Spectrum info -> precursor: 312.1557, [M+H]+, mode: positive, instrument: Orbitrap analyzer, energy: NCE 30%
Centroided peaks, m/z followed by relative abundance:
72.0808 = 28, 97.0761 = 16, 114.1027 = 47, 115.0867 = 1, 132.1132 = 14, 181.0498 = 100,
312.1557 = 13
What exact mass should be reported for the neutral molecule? 311.1481. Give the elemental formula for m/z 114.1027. C5H12N3+. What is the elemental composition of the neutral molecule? C14H21N3O5. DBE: 6. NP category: Shikimates and Phenylpropanoids / Phenolic acids (C6-C1) / Simple phenolic acids. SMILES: COc1cc(C(=O)OCCCCN=C(N)N)cc(OC)c1O. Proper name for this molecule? Leonurine.
